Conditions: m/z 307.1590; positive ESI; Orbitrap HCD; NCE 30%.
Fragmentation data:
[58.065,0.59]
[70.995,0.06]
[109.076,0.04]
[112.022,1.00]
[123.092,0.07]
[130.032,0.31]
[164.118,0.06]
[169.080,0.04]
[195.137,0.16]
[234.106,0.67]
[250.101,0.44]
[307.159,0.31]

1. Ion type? [M+H]+
2. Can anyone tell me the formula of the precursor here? C15H23N4OS+
3. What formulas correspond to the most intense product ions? 250.101 C12H16N3OS+, 234.106 C12H16N3S+, 195.137 C10H17N3O+, 164.118 C9H14N3+, 123.092 C7H11N2+, 112.022 C5H6NS+, 109.076 C6H9N2+, 58.065 C3H8N+
4. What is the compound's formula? C15H22N4OS
5. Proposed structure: Cc1nc(Cn2nc(C)c(C3COCCN3C)c2C)cs1
